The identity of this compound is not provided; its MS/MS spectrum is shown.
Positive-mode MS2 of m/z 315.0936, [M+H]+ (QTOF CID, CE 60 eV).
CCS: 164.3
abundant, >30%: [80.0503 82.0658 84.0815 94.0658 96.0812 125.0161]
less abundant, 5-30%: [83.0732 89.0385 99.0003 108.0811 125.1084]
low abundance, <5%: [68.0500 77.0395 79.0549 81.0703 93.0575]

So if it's [M+H]+, the molecule itself is 315.0936 - 1.0073 = 314.0863 Da.
Of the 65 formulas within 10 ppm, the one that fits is C14H19ClN2O2S (+2.4 ppm, RDBE 6).
Fragment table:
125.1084 C7H13N2+, loss of C7H7ClO2S
125.0161 C5H5N2S+, loss of C9H15ClO2
108.0811 C7H10N+, loss of C7H10ClNO2S
96.0812 C6H10N+, loss of C8H10ClNO2S
94.0658 C6H8N+, loss of C8H12ClNO2S
89.0385 C7H5+, loss of C7H15ClN2O2S
84.0815 C5H10N+, loss of C9H10ClNO2S; tetrahydropyridinium (piperidine type)
82.0658 C5H8N+, loss of C9H12ClNO2S
80.0503 C5H6N+, loss of C9H14ClNO2S
Conclusion: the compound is C1CCC2CNCC2N1S(=O)(=O)c1c(C)cccc1Cl, formula C14H19ClN2O2S.
